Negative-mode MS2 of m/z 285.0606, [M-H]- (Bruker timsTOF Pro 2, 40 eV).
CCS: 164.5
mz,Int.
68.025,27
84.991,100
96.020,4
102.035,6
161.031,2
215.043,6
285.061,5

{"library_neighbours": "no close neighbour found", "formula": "C11H9F3N4O2", "fragments": "102.035 C7H4N-; 96.020 C3H2N3O-; 84.991 CF3O-; 68.025 C2H2N3-", "groups": "amide, benzene ring, trifluoromethyl", "smiles": "O=C(NCc1ccc(OC(F)(F)F)cc1)c1cn[nH]n1", "name": "N-{[4-(trifluoromethoxy)phenyl]methyl}-1H-1,2,3-triazole-4-carboxamide"}
